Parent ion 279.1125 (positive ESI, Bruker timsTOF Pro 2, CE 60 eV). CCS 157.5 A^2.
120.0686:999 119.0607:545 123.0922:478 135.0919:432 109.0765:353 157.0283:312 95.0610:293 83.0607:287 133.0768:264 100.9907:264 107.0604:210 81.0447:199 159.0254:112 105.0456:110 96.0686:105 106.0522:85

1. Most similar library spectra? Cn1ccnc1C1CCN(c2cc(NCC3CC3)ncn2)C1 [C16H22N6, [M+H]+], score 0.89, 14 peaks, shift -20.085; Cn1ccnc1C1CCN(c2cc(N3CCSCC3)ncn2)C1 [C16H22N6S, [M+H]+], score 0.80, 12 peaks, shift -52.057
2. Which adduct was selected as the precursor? [M+H]+
3. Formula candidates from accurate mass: C12H15ClN6 (+2.0 ppm), C11H19ClF4O (-3.0 ppm), C10H19N2O5P (+7.4 ppm), C9H15FN4O5 (+9.3 ppm); 28 CHNOPSFCl formulas within 10 ppm
4. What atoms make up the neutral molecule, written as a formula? C12H15ClN6
5. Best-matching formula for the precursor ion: C12H16ClN6+
6. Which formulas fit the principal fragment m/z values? 123.0922 C7H11N2+; 120.0686 C7H8N2+; 119.0607 C7H7N2+
7. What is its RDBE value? 8
8. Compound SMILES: Cn1ccnc1C1CCN(c2ncnc(N)c2Cl)C1
